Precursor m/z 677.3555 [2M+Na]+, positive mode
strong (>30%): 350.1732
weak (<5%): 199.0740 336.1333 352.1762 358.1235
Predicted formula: C20H25NO3
Exercise: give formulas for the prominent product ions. 350.1732 C20H25NNaO3+
Annotated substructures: amide, alcohol, methoxy, benzene ring
Candidate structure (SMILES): COc1ccc2cccc(CC(=O)NC3CCC(CO)CC3)c2c1
MS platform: Bruker timsTOF Pro 2
Which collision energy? stepped 20/40/60 eV
Collision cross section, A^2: 251.3
